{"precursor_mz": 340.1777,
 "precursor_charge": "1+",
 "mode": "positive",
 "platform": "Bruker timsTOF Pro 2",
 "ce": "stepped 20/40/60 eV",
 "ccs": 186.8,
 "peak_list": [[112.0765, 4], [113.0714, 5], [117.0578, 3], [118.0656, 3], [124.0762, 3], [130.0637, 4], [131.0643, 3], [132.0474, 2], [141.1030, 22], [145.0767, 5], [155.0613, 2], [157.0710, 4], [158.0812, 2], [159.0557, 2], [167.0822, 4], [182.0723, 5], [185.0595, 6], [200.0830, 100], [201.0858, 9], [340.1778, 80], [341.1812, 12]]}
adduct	[M+H]+
precursor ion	C18H22N5O2+
formula	C18H21N5O2
smiles	Cn1ncc(NC(=O)N2CCC3(CNC(=O)C3)C2)c1-c1ccccc1
